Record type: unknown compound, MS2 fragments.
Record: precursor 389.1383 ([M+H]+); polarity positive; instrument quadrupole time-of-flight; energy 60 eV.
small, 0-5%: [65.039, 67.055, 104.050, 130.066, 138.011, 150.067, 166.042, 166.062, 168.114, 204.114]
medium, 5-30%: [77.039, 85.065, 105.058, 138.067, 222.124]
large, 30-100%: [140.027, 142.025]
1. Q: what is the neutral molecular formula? C19H21ClN4O3
2. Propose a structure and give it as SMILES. O1CCCC1Cn1cc(NC(=O)C2CC(=O)N(c3ccccc3Cl)C2)cn1
